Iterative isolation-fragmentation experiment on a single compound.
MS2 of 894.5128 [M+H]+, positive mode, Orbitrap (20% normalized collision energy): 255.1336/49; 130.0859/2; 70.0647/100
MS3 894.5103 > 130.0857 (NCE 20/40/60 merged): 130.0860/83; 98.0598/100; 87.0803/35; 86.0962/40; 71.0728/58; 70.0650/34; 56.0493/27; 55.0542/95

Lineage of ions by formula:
C50H68N7O8+ -(C44H56N6O6)-> C6H12NO2+
Q: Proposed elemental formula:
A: C50H67N7O8
Q: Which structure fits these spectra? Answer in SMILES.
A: COC(=O)NC(C(=O)N1CCCC1C(=O)Nc1ccc(C2CCC(c3ccc(NC(=O)C4CCCN4C(=O)C(NC(=O)OC)C(C)C)cc3)N2c2ccc(C(C)(C)C)cc2)cc1)C(C)C
Q: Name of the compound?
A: Ombitasvir
